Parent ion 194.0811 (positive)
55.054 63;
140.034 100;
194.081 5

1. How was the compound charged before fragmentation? [M+H]+
2. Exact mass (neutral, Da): 193.0739
3. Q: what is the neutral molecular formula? C10H11NO3
4. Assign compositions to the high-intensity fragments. 140.034 C6H6NO3+; 55.054 C4H7+
5. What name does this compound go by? 2-cyclobutoxypyridine-4-carboxylic acid
6. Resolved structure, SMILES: O=C(O)c1ccnc(OC2CCC2)c1
7. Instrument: Orbitrap ID-X
8. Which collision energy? 20% (normalized)
